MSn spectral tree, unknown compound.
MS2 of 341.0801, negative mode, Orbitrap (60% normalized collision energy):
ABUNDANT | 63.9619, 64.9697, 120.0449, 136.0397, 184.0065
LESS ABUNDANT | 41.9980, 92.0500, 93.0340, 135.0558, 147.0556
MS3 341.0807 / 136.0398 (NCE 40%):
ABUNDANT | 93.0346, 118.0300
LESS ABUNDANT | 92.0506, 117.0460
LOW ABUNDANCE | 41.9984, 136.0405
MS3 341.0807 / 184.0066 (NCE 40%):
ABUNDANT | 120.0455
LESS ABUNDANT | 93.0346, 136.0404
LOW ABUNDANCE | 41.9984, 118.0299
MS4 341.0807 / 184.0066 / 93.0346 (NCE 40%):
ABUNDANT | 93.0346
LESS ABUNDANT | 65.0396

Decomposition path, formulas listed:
C14H17N2O6S-, minus C7H11NO3 gives C7H6NO3S-, minus CHNO2S gives C6H5O-
Ion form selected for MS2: [M-H]-. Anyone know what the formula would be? C14H18N2O6S. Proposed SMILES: COC1(C(=O)O)CCN(S(=O)(=O)c2ccc(C(N)=O)cc2)CC1.
